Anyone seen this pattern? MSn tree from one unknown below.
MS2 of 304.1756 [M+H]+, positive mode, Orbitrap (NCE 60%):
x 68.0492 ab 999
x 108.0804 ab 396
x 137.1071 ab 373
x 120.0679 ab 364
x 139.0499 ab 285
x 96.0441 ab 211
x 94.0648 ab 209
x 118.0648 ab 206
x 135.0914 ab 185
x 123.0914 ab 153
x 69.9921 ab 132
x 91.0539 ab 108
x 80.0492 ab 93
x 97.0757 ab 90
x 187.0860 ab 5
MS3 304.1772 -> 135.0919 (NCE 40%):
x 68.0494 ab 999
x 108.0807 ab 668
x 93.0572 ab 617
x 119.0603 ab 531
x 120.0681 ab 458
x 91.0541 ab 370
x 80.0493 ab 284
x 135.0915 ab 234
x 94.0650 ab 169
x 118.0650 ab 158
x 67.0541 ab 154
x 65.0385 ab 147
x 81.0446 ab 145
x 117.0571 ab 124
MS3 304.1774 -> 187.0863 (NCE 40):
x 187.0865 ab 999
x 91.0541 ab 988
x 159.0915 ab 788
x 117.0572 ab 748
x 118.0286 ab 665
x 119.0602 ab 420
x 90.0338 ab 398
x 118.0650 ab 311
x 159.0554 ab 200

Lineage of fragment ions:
C15H22N5O2+ -(C7H11N3O2)-> C8H11N2+
Formula: C15H21N5O2
Smiles: c1nc(C(C)C)ncc1CN(C)C(=O)Nc1nc(C)c(C)o1
Name: 3-(4,5-dimethyl-1,3-oxazol-2-yl)-1-methyl-1-{[2-(propan-2-yl)pyrimidin-5-yl]methyl}urea
